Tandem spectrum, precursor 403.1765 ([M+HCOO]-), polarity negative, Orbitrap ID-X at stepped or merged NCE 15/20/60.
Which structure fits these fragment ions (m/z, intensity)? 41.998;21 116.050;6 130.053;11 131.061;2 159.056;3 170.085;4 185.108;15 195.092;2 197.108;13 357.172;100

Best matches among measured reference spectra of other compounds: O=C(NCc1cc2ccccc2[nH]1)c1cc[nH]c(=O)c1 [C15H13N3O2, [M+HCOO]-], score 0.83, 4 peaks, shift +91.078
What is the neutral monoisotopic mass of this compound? 358.1794
Formula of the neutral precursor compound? C22H22N4O
Any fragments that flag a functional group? 41.998 = cyanate
Putative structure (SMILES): Cc1cc(C#N)ccc1C(=O)N1CCC(Cc2nc3ccccc3[nH]2)CC1
